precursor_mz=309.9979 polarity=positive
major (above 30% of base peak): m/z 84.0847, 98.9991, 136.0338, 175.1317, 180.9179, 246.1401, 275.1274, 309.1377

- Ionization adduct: [M+H]+
- Formula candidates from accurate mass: C8H12Cl2F2NO3P (+2.0 ppm), C10H3F4NO6 (+3.2 ppm), C10H12ClNO4S2 (+3.2 ppm), C7H9FN5O2PS2 (-4.2 ppm), C13H2F3NO5 (+6.9 ppm); 64 CHNOPSFCl formulas within 10 ppm
- Candidate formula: C10H12ClNO4S2
- Assign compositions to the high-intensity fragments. 180.9179 C4H2ClO2S2+
- Substructures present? carboxylic acid; sulfonamide; thiophene; aryl chloride
- Output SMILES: O=S(=O)(c1sccc1Cl)N(CC(=O)O)C1CCC1
- Name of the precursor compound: 2-(N-cyclobutyl-3-chlorothiophene-2-sulfonamido)acetic acid
- Which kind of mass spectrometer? Bruker timsTOF Pro 2
- Which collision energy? 20/40/60 eV combined
- Collision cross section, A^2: 167.0
